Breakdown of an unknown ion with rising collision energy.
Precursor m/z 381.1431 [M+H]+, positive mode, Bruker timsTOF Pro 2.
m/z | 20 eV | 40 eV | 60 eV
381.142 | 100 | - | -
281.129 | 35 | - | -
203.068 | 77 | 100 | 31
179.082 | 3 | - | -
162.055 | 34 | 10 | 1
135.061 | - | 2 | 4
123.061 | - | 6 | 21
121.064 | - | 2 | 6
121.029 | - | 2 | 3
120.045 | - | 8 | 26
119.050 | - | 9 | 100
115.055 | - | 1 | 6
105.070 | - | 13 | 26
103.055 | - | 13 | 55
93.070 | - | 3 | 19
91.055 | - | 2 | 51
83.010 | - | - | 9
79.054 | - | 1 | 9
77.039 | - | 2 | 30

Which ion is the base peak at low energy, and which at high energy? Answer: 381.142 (C19H20F3N2O3+) and 119.050 (C8H7O+), respectively.
{"fragments": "203.068 C10H10F3O+; 162.055 C9H8NO2+; 119.050 C8H7O+; 105.070 C8H9+; 103.055 C8H7+; 93.070 C7H9+; 91.055 C7H7+; 77.039 C6H5+", "formula": "C19H19F3N2O3", "name": "4-acetamido-N-({4-[(2,2,2-trifluoroethoxy)methyl]phenyl}methyl)benzamide", "smiles": "CC(=O)Nc1ccc(C(=O)NCc2ccc(COCC(F)(F)F)cc2)cc1"}
